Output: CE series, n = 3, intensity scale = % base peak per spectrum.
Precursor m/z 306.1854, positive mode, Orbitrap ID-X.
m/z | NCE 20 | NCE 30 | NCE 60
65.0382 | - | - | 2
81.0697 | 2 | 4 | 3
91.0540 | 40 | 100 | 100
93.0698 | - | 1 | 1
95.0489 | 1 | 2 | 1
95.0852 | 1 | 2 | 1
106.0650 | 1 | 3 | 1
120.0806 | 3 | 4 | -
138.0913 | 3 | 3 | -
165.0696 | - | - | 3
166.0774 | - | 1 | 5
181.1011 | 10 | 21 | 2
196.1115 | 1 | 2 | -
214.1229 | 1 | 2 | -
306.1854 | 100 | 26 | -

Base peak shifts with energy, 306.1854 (C21H24NO+) first, then 91.0540 (C7H7+) at the top of the ramp.
Q: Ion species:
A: [M+H]+
Q: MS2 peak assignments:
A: 181.1011 C14H13+, 91.0540 C7H7+
Q: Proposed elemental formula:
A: C21H23NO
Q: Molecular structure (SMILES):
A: O=C(C1CC=CCC1)N(Cc1ccccc1)Cc1ccccc1
